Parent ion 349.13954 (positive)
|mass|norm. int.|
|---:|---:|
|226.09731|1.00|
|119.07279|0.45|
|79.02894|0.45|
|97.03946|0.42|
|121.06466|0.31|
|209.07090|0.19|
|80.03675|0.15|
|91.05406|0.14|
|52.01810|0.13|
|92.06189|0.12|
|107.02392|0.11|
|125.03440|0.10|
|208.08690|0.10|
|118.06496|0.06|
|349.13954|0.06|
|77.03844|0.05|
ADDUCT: [M+H]+
NEUTRAL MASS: 348.1335
FORMULA: C18H16N6O2
SMILES: O=C(NCc1cccc(CNC(=O)c2cnccn2)c1)c1cnccn1
INSTRUMENT: Orbitrap ID-X, MSn scans merged into one pseudo-MS2
COLLISION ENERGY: stepped or merged NCE 15/20/40/60
